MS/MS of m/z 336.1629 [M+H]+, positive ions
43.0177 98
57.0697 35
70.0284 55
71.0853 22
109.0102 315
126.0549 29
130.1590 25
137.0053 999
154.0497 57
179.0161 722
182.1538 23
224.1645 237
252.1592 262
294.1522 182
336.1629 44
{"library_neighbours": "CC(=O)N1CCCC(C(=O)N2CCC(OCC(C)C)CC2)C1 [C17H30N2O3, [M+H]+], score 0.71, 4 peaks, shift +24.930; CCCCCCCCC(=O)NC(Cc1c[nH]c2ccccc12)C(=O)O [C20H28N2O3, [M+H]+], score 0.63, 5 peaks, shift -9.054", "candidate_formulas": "C18H25NO3S (+0.3 ppm), C16H27F2NS2 (+1.0 ppm), C8H23F2N7O3S (+1.5 ppm); 18 CHNOPSFCl formulas within 5 ppm", "formula": "C18H25NO3S", "diagnostic_ions": "57.0697 = butyl cation", "groups": "lactam; ketone; thiophene", "smiles": "CCCCC(CC)CN1C(=O)C(O)=C(C(C)=O)C1c1cccs1", "instrument": "Orbitrap ID-X", "collision_energy": "stepped or merged NCE 15/20/30/60"}
